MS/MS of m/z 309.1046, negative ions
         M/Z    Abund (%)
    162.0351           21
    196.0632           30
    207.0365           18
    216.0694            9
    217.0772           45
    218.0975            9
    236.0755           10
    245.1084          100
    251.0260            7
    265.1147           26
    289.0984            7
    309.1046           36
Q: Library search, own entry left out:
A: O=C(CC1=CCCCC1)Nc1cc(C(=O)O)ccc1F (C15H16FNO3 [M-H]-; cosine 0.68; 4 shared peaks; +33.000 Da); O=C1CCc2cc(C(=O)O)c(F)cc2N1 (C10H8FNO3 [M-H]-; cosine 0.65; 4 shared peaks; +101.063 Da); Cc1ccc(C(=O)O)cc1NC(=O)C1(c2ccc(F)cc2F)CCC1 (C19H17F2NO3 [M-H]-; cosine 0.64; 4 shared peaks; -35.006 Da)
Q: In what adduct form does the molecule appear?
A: [M-H]-
Q: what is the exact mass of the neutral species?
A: 310.1129
Q: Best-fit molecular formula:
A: C15H16F2N2O3
Q: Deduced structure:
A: CCCNc1c(F)cc2c(=O)c(C(=O)O)cn(CC)c2c1F
Q: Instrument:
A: Orbitrap ID-X
Q: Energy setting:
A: NCE 30%
